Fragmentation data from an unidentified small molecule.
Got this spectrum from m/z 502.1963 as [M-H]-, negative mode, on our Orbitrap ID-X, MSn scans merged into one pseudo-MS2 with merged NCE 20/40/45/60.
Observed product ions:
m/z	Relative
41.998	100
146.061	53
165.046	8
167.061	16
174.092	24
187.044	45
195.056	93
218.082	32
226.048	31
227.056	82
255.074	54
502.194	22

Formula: C26H28F3N3O4
Name: glucagon receptor antagonists-4
Smiles: CCCC(Oc1cc(C)c(-n2cc(C(F)(F)F)cn2)c(C)c1)c1ccc(C(=O)NCCC(=O)O)cc1
